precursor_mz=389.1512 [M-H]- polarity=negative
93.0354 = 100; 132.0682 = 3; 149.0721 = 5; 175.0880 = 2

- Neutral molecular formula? C23H22N2O4
- Give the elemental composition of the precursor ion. C23H21N2O4-
- Exercise: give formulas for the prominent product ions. 149.0721 C8H9N2O-, 93.0354 C6H5O-
- Degree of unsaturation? 14
- Identify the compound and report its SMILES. c1(C(=O)Nc2ccc(NC(C)=O)cc2)ccccc1OCCOc1ccccc1
- Instrument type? Bruker timsTOF Pro 2
- Which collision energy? 60 eV
- CCS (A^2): 199.5
